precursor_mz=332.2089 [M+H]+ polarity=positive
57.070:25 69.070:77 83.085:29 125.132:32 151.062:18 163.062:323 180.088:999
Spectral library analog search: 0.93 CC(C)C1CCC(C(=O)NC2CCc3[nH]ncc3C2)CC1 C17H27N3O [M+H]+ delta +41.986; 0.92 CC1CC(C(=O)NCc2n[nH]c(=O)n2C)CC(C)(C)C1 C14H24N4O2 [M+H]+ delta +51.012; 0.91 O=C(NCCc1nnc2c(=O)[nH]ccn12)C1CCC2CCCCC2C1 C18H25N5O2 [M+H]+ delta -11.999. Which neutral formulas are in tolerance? C17H25N5O2 (+2.4 ppm), C14H29ClF3N3 (+4.3 ppm), C12H26ClN9 (+5.0 ppm); 10 CHNOPSFCl formulas within 5 ppm. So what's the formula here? C17H25N5O2. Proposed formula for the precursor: C17H26N5O2+. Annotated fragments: 180.088 C7H10N5O+, 163.062 C7H7N4O+, 125.132 C9H17+, 69.070 C5H9+. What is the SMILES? CC(C)C1CCC(C(=O)NCCc2nnc3c(=O)[nH]ccn23)CC1. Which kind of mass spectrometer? Orbitrap ID-X. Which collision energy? NCE 30%.
